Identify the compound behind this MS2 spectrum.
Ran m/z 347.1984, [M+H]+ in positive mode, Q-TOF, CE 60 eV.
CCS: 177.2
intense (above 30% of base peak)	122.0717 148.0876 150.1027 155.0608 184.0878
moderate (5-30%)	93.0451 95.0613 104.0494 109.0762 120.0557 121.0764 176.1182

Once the [M+H]+ adduct is accounted for, M = 347.1984 - 1.0073 = 346.1911 Da.
Q: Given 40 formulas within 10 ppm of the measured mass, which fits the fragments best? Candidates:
C20H22N6 +1.5 ppm, 100%
C19H27ClN4 -3.8 ppm, 100%
C17H26N6S -8.2 ppm, 100%
Coverage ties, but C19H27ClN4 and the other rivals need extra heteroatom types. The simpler C20H22N6 is right (+1.5 ppm; RDBE 13).
Interpreting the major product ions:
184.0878 C11H10N3+, loss of C9H13N3
176.1182 C10H14N3+, loss of C10H9N3
155.0608 C10H7N2+, loss of C10H16N4
150.1027 C8H12N3+, loss of C12H11N3
148.0876 C8H10N3+, loss of C12H13N3
122.0717 C6H8N3+, loss of C14H15N3
93.0451 C5H5N2+, loss of C15H18N4
Substructures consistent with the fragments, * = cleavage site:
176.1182 *CCCN(CC*)c1ccc(C)nn1
155.0608 *c1ccnc(-c2ccccc2)n1
93.0451 *c1ccc(C)nn1
Best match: Cc1ccc(N2CCCN(c3ccnc(-c4ccccc4)n3)CC2)nn1 [C20H22N6]
